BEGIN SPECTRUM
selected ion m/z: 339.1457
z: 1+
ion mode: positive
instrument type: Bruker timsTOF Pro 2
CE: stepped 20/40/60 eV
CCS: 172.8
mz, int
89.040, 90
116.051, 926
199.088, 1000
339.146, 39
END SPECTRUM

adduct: [M+H]+
precursor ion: C18H19N4O3+
fragments: 199.088 C12H11N2O+; 116.051 C8H6N+; 89.040 C7H5+
formula: C18H18N4O3
rdbe: 12
groups: lactam, nitrile, benzene ring
name: 3-({2-oxo-5-[3-(oxolan-3-yl)-1,2,4-oxadiazol-5-yl]pyrrolidin-1-yl}methyl)benzonitrile
smiles: N#Cc1cccc(CN2C(=O)CCC2c2nc(C3CCOC3)no2)c1
